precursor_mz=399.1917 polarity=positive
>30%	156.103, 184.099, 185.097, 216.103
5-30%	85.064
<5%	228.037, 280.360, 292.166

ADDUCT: [M+H]+
NEUTRAL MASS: 398.1842
FORMULA: C22H26N2O5
NAME: N-[4-(2-methoxyphenoxy)phenyl]-2-[(oxan-4-yl)formamido]propanamide
SMILES: COc1ccccc1Oc1ccc(NC(=O)C(C)NC(=O)C2CCOCC2)cc1
INSTRUMENT: Bruker timsTOF Pro 2
COLLISION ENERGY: stepped 20/40/60 eV
CCS: 289.4
